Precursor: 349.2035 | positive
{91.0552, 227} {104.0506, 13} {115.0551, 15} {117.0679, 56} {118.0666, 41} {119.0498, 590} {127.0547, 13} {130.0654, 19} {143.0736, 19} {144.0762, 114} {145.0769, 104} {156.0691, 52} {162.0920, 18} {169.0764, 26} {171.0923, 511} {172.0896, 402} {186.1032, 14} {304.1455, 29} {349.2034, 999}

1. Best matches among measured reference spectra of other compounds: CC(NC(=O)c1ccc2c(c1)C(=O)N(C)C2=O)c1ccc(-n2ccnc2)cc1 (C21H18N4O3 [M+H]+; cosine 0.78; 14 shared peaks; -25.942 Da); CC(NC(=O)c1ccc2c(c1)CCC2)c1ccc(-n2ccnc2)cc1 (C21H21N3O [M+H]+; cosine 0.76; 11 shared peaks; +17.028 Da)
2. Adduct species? [M+H]+
3. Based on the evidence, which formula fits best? C21H24N4O
4. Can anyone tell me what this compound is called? 3-[({1-[4-(1H-imidazol-1-yl)phenyl]ethyl}amino)methyl]-N,N-dimethylbenzamide
5. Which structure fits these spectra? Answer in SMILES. CC(NCc1cccc(C(=O)N(C)C)c1)c1ccc(-n2ccnc2)cc1
6. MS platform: Bruker timsTOF Pro 2
7. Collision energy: stepped 20/40/60 eV
8. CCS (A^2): 183.3
